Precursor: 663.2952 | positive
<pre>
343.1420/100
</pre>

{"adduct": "[2M+Na]+", "formula": "C20H20N2O2", "fragments": "343.1420 C20H20N2NaO2+", "instrument": "Bruker timsTOF Pro 2", "collision_energy": "40 eV", "ccs": "247.8"}
